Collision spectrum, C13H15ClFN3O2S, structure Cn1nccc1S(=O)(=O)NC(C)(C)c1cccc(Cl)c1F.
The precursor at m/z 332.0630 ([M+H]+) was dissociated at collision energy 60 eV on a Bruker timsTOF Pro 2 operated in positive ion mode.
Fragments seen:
79.981, 32 <H2NO2S+>
81.046, 27
82.053, 12 <C4H6N2+>
83.061, 100 <C4H7N2+>
97.040, 4
143.006, 19
162.034, 12
Ion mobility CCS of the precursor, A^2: 163.3
